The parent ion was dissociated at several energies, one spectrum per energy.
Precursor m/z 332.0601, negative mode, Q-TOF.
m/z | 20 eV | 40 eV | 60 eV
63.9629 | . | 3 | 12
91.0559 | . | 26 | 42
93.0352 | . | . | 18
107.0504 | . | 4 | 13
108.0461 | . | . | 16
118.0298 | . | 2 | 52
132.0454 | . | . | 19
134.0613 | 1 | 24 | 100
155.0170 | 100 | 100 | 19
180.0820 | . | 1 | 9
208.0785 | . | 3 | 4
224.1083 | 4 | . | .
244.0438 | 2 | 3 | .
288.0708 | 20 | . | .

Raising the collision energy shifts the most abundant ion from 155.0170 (C7H7O2S-) to 134.0613 (C8H8NO-).
ADDUCT	[M-H]-
FRAGMENTS	288.0708 C15H14NO3S-, 155.0170 C7H7O2S-, 134.0613 C8H8NO-, 132.0454 C8H6NO-, 118.0298 C7H4NO-, 108.0461 C6H6NO-, 107.0504 C7H7O-, 93.0352 C6H5O-
FORMULA	C16H15NO5S
SMILES	Cc1ccc(S(=O)(=O)N2CCOc3ccccc32)c(C(=O)O)c1
